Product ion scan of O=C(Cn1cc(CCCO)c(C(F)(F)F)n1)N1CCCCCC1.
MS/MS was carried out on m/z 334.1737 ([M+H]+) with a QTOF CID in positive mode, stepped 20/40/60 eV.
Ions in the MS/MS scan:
334.174 (100, C15H23F3N3O2+), 98.097 (34, C6H12N+), 316.164 (23, C15H21F3N3O+), 274.155 (21, C15H20N3O2+), 294.162 (13, C15H21FN3O2+), 163.049 (11, C8H7N2O2+), 288.133 (8, C13H17F3N3O+), 189.065 (8, C8H8F3N2+), 112.113 (7, C7H14N+), 207.075 (6, C8H10F3N2O+), 140.108 (6, C8H14NO+)
CCS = 177.4
